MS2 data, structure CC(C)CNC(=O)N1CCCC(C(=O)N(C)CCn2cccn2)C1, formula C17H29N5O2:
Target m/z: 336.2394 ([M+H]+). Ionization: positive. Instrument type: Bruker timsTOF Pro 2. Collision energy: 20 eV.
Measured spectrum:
over 30%: [237.1717]
5 to 30%: [169.1342, 211.1445, 263.1511, 336.2398]
up to 5%: [126.1031, 152.0823, 268.2032]
